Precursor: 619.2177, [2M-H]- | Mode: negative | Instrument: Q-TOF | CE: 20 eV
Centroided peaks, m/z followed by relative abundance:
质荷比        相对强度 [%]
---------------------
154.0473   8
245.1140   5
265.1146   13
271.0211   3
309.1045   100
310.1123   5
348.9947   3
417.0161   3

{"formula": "C15H16F2N2O3", "fragments": "154.0473 C8H6F2N-", "groups": "carboxylic acid, amide, aniline nitrogen, benzene ring, piperazine, aryl fluoride", "smiles": "O=C(O)C1(C(=O)N2CCN(c3cc(F)ccc3F)CC2)CC1"}
